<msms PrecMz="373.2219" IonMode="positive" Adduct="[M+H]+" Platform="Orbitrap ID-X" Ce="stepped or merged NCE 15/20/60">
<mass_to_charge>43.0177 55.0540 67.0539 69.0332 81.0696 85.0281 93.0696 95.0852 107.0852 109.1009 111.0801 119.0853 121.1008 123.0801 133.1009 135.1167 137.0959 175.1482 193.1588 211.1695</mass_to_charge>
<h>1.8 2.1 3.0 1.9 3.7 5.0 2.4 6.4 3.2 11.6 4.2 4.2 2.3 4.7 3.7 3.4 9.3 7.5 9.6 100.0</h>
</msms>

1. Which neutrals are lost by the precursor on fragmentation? C6H10O5 (an anhydrohexose) to 211.1695; C6H12O6 (a hexose) to 193.1588
2. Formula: C19H32O7
3. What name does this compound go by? Megastigm-5-en-4-one 9-glucoside
4. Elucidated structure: CC1=C(CCC(C)OC2OC(CO)C(O)C(O)C2O)C(C)(C)CCC1=O
5. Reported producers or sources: Lamium album
